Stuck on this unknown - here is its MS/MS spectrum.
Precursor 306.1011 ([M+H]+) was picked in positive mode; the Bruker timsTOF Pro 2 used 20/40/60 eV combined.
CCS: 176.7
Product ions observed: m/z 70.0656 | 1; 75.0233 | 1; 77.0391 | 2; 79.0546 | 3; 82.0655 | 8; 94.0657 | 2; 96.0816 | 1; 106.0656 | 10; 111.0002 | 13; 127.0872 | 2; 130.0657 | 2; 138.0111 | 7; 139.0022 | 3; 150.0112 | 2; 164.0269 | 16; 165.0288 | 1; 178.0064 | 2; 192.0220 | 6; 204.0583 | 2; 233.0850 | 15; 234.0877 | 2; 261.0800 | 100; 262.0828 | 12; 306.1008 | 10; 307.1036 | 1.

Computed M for [M+H]+: 306.1011 - 1.0073 = 305.0938
Accurate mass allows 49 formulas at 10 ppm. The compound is C15H16ClN3O2 (+2.4 ppm, 9 rings plus double bonds).
Annotated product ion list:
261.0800 C14H14ClN2O+, loss of formamide (or NH3 + CO) (CH3NO)
233.0850 C13H14ClN2+, loss of C2H3NO2
192.0220 C10H7ClNO+, loss of C5H10N2O
164.0269 C9H7ClN+, loss of C6H10N2O2
111.0002 C6H4Cl+, loss of C9H13N3O2
82.0655 C5H8N+, loss of C10H9ClN2O2
Record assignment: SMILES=NC(=O)C1CCCN1Cc1cc(-c2ccc(Cl)cc2)no1; formula=C15H16ClN3O2
